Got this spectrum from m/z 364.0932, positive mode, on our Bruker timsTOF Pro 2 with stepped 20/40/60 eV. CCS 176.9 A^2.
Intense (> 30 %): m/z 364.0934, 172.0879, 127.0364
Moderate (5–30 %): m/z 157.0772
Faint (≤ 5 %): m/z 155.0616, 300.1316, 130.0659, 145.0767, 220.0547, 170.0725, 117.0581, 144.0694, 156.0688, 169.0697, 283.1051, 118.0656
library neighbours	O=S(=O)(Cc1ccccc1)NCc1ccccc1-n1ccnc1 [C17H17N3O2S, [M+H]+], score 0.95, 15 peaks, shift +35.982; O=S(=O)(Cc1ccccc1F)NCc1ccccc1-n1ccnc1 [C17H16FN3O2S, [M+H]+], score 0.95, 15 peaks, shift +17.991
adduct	[M+H]+
candidate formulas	C19H19ClFNOS (-0.2 ppm), C17H15F2N3O2S (+1.7 ppm), C12H15F6N3OS (+5.3 ppm); 117 CHNOPSFCl formulas within 10 ppm
formula	C17H15F2N3O2S
fragments	127.0364 C7H5F2+
rdbe	11
smiles	n1(-c2ccccc2CNS(=O)(=O)Cc2ccc(F)cc2F)ccnc1
name	1-(2,4-difluorophenyl)-N-{[2-(1H-imidazol-1-yl)phenyl]methyl}methanesulfonamide
